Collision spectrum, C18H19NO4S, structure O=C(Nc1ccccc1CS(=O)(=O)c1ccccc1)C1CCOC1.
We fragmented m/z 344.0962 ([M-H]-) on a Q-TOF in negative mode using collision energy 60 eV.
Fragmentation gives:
63.962:4[O2S-] 77.039:54[C6H5-] 93.035:14 141.001:100[C6H5O2S-]
